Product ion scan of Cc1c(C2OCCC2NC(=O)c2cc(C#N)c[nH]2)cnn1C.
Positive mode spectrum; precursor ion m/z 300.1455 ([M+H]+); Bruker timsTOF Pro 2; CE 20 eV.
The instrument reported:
182.130:999 204.077:489 97.077:402 86.060:284 300.146:213 164.119:82 165.103:79 93.045:44 112.040:34 160.088:28 282.136:27 152.119:25
